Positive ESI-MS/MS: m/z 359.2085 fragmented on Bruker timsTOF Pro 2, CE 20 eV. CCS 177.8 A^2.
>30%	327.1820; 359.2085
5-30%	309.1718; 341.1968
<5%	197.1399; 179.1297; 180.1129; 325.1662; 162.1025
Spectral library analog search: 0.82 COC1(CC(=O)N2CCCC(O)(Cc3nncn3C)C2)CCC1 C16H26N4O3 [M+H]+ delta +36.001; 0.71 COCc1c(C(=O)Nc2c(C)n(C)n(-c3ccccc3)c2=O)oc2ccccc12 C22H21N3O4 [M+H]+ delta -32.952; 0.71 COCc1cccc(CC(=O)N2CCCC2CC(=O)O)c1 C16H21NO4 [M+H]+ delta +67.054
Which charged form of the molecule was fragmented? [M+H]+
What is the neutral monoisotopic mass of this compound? 358.2005
Anyone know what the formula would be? C19H26N4O3
Please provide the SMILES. COCc1cccc(CC(=O)NCC2CC(c3nncn3C)CC2O)c1
